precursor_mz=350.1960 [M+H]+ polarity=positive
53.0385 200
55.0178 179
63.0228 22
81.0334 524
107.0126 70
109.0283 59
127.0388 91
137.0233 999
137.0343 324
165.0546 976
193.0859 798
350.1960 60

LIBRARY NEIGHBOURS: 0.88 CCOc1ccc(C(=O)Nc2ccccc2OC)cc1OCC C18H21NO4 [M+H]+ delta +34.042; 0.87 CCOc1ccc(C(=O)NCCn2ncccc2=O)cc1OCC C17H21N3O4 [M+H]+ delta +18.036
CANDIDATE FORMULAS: C19H27NO5 (-0.6 ppm), C14H28ClN5O3 (+1.9 ppm), C20H31NS2 (-3.1 ppm); 15 CHNOPSFCl formulas within 5 ppm
FORMULA: C19H27NO5
GROUPS: ester, amide, benzene ring, piperidine
SMILES: CCOC(=O)C1CCCN(C(=O)c2ccc(OCC)c(OCC)c2)C1
INSTRUMENT: Orbitrap ID-X, MSn scans merged into one pseudo-MS2
COLLISION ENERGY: NCE 20/30/40/60 merged
